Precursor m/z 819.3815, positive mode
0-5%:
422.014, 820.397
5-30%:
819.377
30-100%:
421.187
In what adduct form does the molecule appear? [2M+Na]+
Candidate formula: C21H26N4O4
Give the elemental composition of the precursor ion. C42H52N8NaO8+
Instrument: Bruker timsTOF Pro 2
Energy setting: 20 eV
CCS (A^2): 278.8
